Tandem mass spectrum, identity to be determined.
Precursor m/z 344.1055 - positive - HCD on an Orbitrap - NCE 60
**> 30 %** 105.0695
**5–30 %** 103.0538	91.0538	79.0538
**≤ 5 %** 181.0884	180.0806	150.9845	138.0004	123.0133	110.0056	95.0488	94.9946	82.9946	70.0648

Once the [M+H]+ adduct is accounted for, M = 344.1055 - 1.0073 = 343.0982 Da.
Taking C17H17N3O3S from the 41 candidates at 5 ppm (-2.4 ppm error, RDBE 11).
Top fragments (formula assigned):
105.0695 C8H9+, loss of C9H9N3O3S
103.0538 C8H7+, loss of C9H11N3O3S
91.0538 C7H7+, loss of C10H11N3O3S; benzyl/tropylium
79.0538 C6H7+, loss of C11H11N3O3S
Answer: C17H17N3O3S, O(CC)C(=O)c1sc(C)c2c(=O)n(CCc3ccccc3)nnc12
